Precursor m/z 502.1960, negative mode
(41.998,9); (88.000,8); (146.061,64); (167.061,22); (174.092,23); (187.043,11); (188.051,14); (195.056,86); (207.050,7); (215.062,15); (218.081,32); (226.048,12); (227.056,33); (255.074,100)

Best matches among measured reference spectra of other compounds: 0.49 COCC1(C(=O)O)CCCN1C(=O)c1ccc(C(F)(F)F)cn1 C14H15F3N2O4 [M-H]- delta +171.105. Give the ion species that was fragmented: [M-H]-. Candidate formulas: C26H28F3N3O4 (+0.2 ppm), C16H26F5N9O4 (+1.0 ppm), C12H33F3N9O5PS (+3.5 ppm), C17H35Cl2F4N5O3 (-4.0 ppm), C15H33N7O10S (+4.6 ppm); 142 CHNOPSFCl formulas within 5 ppm. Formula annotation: C26H28F3N3O4. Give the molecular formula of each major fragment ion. 218.081 C12H12NO3-; 174.092 C11H12NO-; 146.061 C9H8NO-. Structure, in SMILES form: C(CC(=O)O)NC(=O)c1ccc(C(CCC)Oc2cc(C)c(-n3cc(C(F)(F)F)cn3)c(C)c2)cc1. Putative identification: glucagon receptor antagonists-4. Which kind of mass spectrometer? Orbitrap ID-X. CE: 60% (normalized).
